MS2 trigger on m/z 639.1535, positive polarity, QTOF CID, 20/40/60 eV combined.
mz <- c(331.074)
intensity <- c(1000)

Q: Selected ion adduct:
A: [2M+Na]+
Q: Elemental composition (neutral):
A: C14H16N2O4S
